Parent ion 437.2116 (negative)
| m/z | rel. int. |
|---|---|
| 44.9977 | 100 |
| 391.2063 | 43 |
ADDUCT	[M+HCOO]-
FORMULA	C21H32N2O3S
FRAGMENTS	391.2063 C21H31N2O3S-
NEUTRAL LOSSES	CH2O2 (formic acid from the adduct) to 391.2063
GROUPS	amide; sulfone; tertiary amine; benzene ring
NAME	N-[1-(4-tert-butylphenyl)cyclopentyl]-2-(1,1-dioxo-1lambda6-thiomorpholin-4-yl)acetamide
SMILES	CC(C)(C)c1ccc(C2(NC(=O)CN3CCS(=O)(=O)CC3)CCCC2)cc1
INSTRUMENT	Orbitrap ID-X
COLLISION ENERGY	20% (normalized)
